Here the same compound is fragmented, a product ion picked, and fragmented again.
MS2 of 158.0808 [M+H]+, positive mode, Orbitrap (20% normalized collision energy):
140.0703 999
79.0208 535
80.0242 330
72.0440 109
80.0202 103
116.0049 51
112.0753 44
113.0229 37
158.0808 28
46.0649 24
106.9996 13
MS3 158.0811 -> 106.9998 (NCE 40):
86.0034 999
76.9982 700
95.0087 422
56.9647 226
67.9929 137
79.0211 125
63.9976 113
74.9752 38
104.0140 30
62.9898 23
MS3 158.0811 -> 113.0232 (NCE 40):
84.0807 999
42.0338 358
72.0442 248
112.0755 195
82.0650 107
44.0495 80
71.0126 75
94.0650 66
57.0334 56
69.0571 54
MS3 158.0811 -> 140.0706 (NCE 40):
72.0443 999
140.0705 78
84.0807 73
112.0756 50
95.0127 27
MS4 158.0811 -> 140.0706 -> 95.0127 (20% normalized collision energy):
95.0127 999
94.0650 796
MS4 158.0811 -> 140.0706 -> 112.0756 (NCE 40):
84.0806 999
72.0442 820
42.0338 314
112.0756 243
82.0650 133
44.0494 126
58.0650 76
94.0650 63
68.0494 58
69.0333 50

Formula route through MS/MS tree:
C7H12NO3+ -(C2H11O)-> C5HNO2+
C7H12NO3+ -(C2H7N)-> C5H5O3+
C7H12NO3+ -(H2O)-> C7H10NO2+ -(C2H7N)-> C5H3O2+
C7H12NO3+ -(H2O)-> C7H10NO2+ -(CO)-> C6H10NO+
What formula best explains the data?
C7H11NO3
Write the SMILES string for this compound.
CN(C)C(=O)C1CC1C(=O)O
